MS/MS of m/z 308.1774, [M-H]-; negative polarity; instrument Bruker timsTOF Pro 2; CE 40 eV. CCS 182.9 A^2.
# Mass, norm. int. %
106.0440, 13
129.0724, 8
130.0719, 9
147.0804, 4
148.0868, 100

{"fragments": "148.0868 C8H10N3-, 147.0804 C10H11O-, 129.0724 C10H9-", "formula": "C19H23N3O", "groups": "alcohol; aniline nitrogen; benzene ring; pyrimidine", "smiles": "Cc1cc(NCC2(c3ccccc3)CC(O)C2)nc(C2CC2)n1"}
